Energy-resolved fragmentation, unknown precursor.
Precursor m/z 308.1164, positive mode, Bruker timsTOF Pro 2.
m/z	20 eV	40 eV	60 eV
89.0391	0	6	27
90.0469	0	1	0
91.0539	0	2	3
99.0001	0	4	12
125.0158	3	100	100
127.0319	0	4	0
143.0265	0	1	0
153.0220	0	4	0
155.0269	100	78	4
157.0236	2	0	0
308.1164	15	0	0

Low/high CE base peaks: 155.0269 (C8H8ClO+) / 125.0158 (C7H6Cl+).
1. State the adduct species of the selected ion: [M+H]+
2. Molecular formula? C15H18ClN3O2
3. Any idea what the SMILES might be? COc1cc(Cl)ccc1CN1CCC(c2nc(C)no2)C1
